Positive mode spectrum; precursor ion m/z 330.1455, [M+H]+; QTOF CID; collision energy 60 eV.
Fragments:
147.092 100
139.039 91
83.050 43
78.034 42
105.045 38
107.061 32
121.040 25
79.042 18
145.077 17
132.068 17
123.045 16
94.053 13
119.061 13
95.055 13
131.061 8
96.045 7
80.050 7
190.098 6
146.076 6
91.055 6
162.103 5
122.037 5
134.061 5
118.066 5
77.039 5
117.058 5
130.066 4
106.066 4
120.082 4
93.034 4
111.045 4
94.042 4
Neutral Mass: 329.1376
Precursor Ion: C17H20N3O4+
Fragments: 147.092 C9H11N2+, 139.039 C7H7O3+, 105.045 C6H5N2+, 83.050 C5H7O+, 78.034 C5H4N+
Formula: C17H19N3O4
Rdbe: 10
Groups: amide, lactam, alcohol, pyridine, furan
Smiles: Cc1cc(CO)oc1C(=O)NC1CCCN(c2cccnc2)C1=O
